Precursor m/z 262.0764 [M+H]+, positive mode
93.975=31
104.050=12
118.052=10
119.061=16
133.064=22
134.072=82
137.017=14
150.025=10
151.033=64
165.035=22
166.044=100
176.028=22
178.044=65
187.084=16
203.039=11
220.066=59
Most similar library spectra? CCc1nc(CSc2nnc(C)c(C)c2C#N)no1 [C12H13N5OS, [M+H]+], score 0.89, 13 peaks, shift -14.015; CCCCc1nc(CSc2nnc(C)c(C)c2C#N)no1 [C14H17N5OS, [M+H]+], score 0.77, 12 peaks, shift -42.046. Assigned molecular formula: C11H11N5OS. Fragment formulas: 220.066 C9H10N5S+, 203.039 C9H7N4S+, 178.044 C8H8N3S+, 176.028 C8H6N3S+, 166.044 C7H8N3S+, 151.033 C7H7N2S+, 137.017 C6H5N2S+, 134.072 C7H8N3+. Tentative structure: Cc1nc(CSc2nnc(C)c(C)c2C#N)no1. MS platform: Bruker timsTOF Pro 2. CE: 40 eV. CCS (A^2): 155.2.
